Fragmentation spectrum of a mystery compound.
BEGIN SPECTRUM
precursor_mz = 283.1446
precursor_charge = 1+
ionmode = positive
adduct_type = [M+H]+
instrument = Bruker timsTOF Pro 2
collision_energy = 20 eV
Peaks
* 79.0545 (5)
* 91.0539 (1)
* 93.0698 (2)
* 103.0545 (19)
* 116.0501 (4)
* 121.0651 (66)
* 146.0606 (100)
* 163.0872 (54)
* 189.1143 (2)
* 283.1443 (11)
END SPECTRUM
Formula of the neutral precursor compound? C17H18N2O2. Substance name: 4-{[(2-hydroxy-1-phenylethyl)amino]methyl}-3-methoxybenzonitrile. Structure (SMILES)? COc1cc(C#N)ccc1CNC(CO)c1ccccc1.
